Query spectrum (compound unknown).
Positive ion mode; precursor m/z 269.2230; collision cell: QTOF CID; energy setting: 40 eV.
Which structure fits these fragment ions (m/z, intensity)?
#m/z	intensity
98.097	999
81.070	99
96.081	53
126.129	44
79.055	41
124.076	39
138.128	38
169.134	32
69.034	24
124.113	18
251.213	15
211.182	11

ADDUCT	[M+H]+
FORMULA	C15H28N2O2
SMILES	CCNCC1CCN(C(=O)C2CCOC2CC)CC1
